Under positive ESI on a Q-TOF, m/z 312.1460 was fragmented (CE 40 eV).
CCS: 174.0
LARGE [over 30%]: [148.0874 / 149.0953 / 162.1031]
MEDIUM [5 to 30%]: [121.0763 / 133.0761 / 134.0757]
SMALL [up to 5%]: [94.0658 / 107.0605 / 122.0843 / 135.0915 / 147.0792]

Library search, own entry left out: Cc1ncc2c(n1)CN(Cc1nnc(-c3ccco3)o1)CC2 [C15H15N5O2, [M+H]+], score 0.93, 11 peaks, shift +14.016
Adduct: [M+H]+
Elemental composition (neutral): C16H17N5O2
Which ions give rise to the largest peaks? 162.1031 C9H12N3+, 148.0874 C8H10N3+, 133.0761 C8H9N2+
SMILES: Cc1ncc2c(n1)CN(Cc1nnc(-c3occc3C)o1)CC2
